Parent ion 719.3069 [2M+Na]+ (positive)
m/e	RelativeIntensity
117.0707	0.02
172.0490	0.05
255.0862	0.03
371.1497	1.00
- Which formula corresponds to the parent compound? C20H20N4O2
- Annotate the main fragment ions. 255.0862 C11H12N4NaO2+, 172.0490 C7H7N3NaO+
- Which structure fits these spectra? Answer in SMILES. Cn1ccc(-c2cc(C(=O)N(C3CC3)C3CCc4ccccc43)no2)n1
- Which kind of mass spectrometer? Bruker timsTOF Pro 2
- Which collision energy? 40 eV
- Collision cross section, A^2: 274.6
